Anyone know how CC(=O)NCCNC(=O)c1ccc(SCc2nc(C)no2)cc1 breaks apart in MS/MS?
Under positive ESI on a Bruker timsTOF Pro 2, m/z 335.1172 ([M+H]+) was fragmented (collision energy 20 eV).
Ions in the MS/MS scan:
{"productMz": [85.0763,86.0602,233.0386,235.0364,275.0967,276.0809,293.1071,335.1172],
 "intensity": [16,3,100,6,6,11,6,7],
 "ion": ["C4H9N2+","C4H8NO+","C11H9N2O2S+","","C13H15N4OS+","C13H14N3O2S+","C13H17N4O2S+","C15H19N4O3S+"]}
